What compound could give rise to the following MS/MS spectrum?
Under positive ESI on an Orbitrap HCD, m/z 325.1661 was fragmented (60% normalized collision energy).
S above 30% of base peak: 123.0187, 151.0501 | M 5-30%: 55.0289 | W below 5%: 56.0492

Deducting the [M+H]+ adduct from the precursor gives 325.1661 - 1.0073 = 324.1588 Da.
Against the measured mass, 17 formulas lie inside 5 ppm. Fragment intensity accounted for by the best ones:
C10H22ClFN8O -0.3 ppm, 100%
C18H20N4O2 +0.6 ppm, 100%
C12H26Cl2N6 -2.4 ppm, 69%
C15H21FN4O3 -2.9 ppm, 100%
C16H25N2O3P -4.5 ppm, 100%
Rather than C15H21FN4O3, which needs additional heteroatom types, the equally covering C18H20N4O2 is selected (+0.6 ppm, RDBE 11).
Taking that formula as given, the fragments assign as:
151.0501 C7H7N2O2+, loss of C11H14N2
123.0187 C5H3N2O2+, loss of C13H18N2
55.0289 C2H3N2+, loss of C16H18N2O2
Rough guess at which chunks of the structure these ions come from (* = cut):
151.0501 *C(=O)c1cnn2c1OCCC2
Correct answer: O=C(c1cnn2c1OCCC2)N1CCN(C2CC2)c2ccccc21 with formula C18H20N4O2
